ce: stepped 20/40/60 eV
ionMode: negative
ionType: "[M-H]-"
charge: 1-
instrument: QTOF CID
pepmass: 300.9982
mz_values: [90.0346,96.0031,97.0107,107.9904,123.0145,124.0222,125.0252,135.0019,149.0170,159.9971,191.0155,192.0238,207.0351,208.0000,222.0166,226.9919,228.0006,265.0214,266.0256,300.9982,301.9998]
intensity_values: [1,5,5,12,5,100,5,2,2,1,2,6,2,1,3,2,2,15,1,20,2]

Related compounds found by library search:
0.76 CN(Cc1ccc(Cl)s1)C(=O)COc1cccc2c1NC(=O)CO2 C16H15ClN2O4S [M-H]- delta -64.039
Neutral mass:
302.0063
Formula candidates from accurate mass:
C10H11ClN4OS2 (-2.7 ppm), C9H3N8O3P (-3.6 ppm), C7H12ClN2O7P (-5.3 ppm), C7H12ClFN4O2S2 (-6.4 ppm); 76 CHNOPSFCl formulas within 10 ppm
Molecular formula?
C10H11ClN4OS2
List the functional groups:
urea, thiophene, aryl chloride
Structural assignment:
C(c1ccc(Cl)s1)N(C)C(=O)Nc1nnc(C)s1
